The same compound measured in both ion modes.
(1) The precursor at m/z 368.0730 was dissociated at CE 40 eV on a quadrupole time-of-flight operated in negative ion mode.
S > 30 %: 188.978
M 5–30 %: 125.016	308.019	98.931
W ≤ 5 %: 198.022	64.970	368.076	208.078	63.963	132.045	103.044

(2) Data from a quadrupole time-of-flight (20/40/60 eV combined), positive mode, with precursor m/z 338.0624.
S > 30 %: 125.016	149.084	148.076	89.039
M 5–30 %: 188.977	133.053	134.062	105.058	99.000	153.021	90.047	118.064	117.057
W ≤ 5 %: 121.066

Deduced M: 369.0803 from 368.0730 as [M-H]-, 369.0813 from 338.0624 as [M+H-CH3OH]+.
Give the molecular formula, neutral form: C17H20ClNO4S. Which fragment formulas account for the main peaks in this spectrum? from the [M+H-CH3OH]+ precursor, 188.977 C7H6ClO2S+, 149.084 C9H11NO+, 148.076 C9H10NO+, 125.016 C7H6Cl+, 89.039 C7H5+. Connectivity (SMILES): COCC(NS(=O)(=O)c1cc(C)ccc1Cl)c1cccc(OC)c1.
